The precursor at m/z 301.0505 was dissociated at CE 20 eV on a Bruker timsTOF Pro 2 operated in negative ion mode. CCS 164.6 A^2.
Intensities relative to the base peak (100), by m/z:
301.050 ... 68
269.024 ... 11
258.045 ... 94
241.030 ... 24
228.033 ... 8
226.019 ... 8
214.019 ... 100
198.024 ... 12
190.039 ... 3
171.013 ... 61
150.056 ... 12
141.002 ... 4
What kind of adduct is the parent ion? [M-H]-. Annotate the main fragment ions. 258.045 C10H12NO5S-, 214.019 C8H8NO4S-, 171.013 C7H7O3S-. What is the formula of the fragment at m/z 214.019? C8H8NO4S-. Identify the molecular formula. C11H14N2O6S. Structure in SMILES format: COC(=O)CNS(=O)(=O)c1ccc(OC)c(C(N)=O)c1.
